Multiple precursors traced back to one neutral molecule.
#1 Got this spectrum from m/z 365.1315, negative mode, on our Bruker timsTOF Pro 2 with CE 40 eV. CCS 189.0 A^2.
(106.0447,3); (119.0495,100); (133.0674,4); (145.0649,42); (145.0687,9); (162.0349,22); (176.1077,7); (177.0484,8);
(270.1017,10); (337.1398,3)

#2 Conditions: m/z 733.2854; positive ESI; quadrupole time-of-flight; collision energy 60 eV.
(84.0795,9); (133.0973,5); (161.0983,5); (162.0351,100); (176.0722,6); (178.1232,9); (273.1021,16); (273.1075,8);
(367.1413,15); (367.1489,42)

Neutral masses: 366.1388 from 365.1315 as [M-H]-; 366.1391 from 733.2854 as [2M+H]+.
{"formula": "C21H19FN2O3", "fragments": "from the [M-H]- precursor, 270.1017 C15H14N2O3-, 177.0484 C9H6FN2O-, 176.1077 C11H14NO-, 145.0649 C10H9O-, 119.0495 C8H7O-", "smiles": "O=C(c1cc(-c2cccc(F)c2)no1)N1CCC(c2ccc(O)cc2)CC1", "name": "4-{1-[3-(3-fluorophenyl)-1,2-oxazole-5-carbonyl]piperidin-4-yl}phenol"}
